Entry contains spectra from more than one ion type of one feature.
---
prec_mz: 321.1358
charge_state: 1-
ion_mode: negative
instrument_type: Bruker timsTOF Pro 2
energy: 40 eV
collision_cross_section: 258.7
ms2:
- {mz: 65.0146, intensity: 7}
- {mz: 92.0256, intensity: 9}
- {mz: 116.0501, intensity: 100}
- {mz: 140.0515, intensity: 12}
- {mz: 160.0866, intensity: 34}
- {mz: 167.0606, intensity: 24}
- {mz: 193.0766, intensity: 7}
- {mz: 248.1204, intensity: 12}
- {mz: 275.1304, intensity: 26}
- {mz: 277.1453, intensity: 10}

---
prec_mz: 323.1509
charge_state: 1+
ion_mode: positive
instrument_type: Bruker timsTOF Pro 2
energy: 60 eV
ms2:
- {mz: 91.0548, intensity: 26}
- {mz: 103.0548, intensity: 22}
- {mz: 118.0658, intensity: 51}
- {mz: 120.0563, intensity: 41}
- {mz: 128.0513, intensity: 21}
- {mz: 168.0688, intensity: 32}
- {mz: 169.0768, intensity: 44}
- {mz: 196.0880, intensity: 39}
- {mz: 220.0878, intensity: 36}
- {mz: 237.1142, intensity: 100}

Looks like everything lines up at 322.1431 from 321.1358 as [M-H]-; 322.1436 from 323.1509 as [M+H]+ neutral.
Molecular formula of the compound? C18H18N4O2
Which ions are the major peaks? from the [M+H]+ precursor, 237.1142 C14H13N4+, 220.0878 C14H10N3+, 196.0880 C12H10N3+, 120.0563 C6H6N3+, 118.0658 C8H8N+
Name: (1R,5S,6R)-3-[4-(2,3-dihydro-1H-isoindol-2-yl)pyrimidin-2-yl]-3-azabicyclo[3.1.0]hexane-6-carboxylic acid
Which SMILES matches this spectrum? O=C(O)C1C2CN(c3nccc(N4Cc5ccccc5C4)n3)CC21
